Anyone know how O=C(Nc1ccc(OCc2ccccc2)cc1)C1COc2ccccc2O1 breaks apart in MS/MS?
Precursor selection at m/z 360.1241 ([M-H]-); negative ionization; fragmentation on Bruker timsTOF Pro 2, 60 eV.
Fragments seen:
134.0252	100
120.0464	31
106.0304	29
93.0347	17
108.0219	16
78.0344	14
109.0292	8
121.0297	7
107.0391	3
161.0496	3
CCS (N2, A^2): 200.2
